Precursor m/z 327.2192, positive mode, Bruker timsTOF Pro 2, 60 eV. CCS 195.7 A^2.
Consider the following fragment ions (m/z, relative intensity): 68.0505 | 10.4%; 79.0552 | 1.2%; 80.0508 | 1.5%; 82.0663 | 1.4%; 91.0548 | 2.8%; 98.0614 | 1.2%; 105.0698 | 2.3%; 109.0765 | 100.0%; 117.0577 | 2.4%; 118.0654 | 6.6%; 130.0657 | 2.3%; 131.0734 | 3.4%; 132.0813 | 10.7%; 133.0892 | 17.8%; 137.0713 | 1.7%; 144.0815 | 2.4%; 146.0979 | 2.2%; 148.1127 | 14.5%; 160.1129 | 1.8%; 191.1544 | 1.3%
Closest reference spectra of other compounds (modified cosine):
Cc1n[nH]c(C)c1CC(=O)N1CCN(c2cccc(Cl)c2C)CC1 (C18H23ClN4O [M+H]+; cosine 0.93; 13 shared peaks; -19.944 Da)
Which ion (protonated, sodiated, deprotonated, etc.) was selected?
[M+H]+
Give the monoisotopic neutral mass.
326.2107
Formulas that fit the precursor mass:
C19H26N4O (+3.9 ppm), C18H30O5 (+8.0 ppm), C16H32F2O2S (+8.6 ppm); 19 CHNOPSFCl formulas within 10 ppm
Which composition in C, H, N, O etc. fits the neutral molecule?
C19H26N4O
Determine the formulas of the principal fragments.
148.1127 C10H14N+, 133.0892 C9H11N+, 132.0813 C9H10N+, 131.0734 C9H9N+, 118.0654 C8H8N+, 109.0765 C6H9N2+, 68.0505 C4H6N+
Output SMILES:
n1[nH]c(C)c(CC(=O)N2CCN(c3cccc(C)c3C)CC2)c1C
